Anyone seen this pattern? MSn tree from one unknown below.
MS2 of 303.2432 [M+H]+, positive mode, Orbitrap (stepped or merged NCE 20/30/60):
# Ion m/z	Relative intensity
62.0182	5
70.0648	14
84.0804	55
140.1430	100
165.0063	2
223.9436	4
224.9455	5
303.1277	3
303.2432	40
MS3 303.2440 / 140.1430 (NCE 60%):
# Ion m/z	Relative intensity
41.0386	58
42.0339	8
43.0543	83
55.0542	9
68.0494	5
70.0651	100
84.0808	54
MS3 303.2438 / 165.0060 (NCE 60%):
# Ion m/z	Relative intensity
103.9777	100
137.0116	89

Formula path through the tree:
C19H31N2O+, minus C10H13NO gives C9H18N+
Question: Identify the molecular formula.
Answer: C19H30N2O
Question: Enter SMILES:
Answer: Cc1cc(C)c(NC(=O)C2CCCN2CCC(C)C)c(C)c1
